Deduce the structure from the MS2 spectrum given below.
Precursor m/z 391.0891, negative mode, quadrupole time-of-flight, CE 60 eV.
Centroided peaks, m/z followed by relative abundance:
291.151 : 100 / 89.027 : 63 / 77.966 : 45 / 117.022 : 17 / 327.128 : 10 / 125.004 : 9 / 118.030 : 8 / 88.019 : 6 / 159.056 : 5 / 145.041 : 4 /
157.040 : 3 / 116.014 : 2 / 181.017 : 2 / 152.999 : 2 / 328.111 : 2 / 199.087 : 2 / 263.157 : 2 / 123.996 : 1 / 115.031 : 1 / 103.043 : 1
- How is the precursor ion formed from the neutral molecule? [M-H]-
- Write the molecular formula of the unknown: C19H21ClN2O3S
- Elucidated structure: Cc1ccccc1C1CCN(C(=O)c2ccc(S(N)(=O)=O)c(Cl)c2)CC1
